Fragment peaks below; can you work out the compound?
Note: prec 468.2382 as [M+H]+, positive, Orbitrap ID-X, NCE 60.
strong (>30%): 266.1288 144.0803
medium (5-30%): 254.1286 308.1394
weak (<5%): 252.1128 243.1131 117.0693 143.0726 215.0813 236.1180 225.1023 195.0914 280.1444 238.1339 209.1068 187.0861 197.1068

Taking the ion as [M+H]+, the neutral mass is 468.2382 - 1.0073 = 467.2309 Da.
Got 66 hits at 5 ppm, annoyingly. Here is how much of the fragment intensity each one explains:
C27H33NO6 +0.3 ppm, 93%
C25H35F2NO3S +0.8 ppm, 95%
C28H29N5O2 -2.6 ppm, 100%
C19H31FN9O2P -2.8 ppm, 100%
Parsimony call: C28H29N5O2 (-2.6 ppm, RDBE 17) beats C19H31FN9O2P, which covers the fragments equally but needs more heteroatom kinds.
Product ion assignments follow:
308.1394 C18H18N3O2+, loss of C10H12N2
266.1288 C16H16N3O+, loss of C12H14N2O
254.1286 C15H16N3O+, loss of C13H14N2O
252.1128 C15H14N3O+, loss of C13H16N2O
144.0803 C10H10N+, loss of C18H20N4O2
Cleaved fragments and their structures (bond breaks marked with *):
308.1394 *C(=O)CCc1c(OC)nc2c(c(C)nn2-c2ccccc2)c1C
266.1288 *Cc1c(OC)nc2c(c(C)nn2-c2ccccc2)c1C
254.1286 *c1c(OC)nc2c(c(C)nn2-c2ccccc2)c1C
252.1128 *c1c(OC)nc2c(c(C)nn2-c2ccccc2)c1C
Thus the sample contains N-[2-(1H-INDOL-3-YL)ETHYL]-3-{6-METHOXY-3,4-DIMETHYL-1-PHENYL-1H-PYRAZOLO[3,4-B]PYRIDIN-5-YL}PROPANAMIDE (C28H29N5O2), drawn as COc1nc2c(c(C)nn2-c2ccccc2)c(C)c1CCC(=O)NCCc1c[nH]c2ccccc12.
